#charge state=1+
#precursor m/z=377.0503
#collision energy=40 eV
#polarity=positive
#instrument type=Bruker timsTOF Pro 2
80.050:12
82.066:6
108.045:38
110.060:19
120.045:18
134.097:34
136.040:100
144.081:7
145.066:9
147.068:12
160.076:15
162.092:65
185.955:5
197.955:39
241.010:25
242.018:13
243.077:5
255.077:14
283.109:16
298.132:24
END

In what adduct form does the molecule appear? [M+H]+. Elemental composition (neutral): C17H17BrN2O3. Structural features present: amide; benzene ring; aryl bromide. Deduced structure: N1(C(=O)c2cc(C3CC3)no2)CC(C)(C)Oc2cc(Br)ccc21.
